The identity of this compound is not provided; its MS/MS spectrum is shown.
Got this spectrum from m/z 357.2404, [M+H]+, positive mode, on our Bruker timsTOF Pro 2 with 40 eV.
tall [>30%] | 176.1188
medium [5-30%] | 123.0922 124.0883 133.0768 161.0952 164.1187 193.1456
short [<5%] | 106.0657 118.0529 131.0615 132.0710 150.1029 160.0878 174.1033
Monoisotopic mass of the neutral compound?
356.2325
Ion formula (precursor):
C19H29N6O+
Which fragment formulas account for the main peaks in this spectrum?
193.1456 C10H17N4+, 176.1188 C10H14N3+, 164.1187 C9H14N3+, 133.0768 C8H9N2+, 123.0922 C7H11N2+
Q: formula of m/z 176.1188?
C10H14N3+
For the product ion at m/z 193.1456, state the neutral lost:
C9H12N2O
Candidate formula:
C19H28N6O
How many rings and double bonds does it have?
9
Substructures:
amide; aniline nitrogen; pyrrolidine; pyrazole
Give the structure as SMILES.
Cc1nn(C)c(C)c1CCC(=O)N1CCCC1c1ccc(N(C)C)nn1
